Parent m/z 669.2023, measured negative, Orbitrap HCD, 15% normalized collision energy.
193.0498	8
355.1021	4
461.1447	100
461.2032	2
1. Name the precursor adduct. [M+HCOO]-
2. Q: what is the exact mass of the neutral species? 624.2054
3. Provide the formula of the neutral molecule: C29H36O15
4. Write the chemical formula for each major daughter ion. 461.1447 C23H25O10-, 355.1021 C16H19O9-, 193.0498 C10H9O4-
5. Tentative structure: COc1cc(C=CC(=O)OCc2ccc(OC3OC(CO)C(O)C(O)C3O)cc2)ccc1OC1OC(CO)C(O)C(O)C1O
6. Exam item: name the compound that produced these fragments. Bletilloside A
